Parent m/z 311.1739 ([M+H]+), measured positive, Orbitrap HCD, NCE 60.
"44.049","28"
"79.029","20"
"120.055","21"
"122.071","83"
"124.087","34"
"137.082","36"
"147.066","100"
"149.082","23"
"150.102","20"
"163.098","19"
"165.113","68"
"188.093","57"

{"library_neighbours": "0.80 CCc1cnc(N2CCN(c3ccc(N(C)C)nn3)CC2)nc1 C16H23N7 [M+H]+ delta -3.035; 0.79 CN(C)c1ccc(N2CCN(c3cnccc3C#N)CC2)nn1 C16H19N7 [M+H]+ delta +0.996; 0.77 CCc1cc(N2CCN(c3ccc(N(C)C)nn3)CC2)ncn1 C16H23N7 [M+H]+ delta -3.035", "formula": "C15H18N8", "fragments": "165.113 C8H13N4+, 147.066 C7H7N4+, 122.071 C6H8N3+", "rdbe": "11", "groups": "nitrile, piperazine", "smiles": "CN(C)c1ccc(N2CCN(c3nccnc3C#N)CC2)nn1", "name": "3-{4-[6-(dimethylamino)pyridazin-3-yl]piperazin-1-yl}pyrazine-2-carbonitrile"}
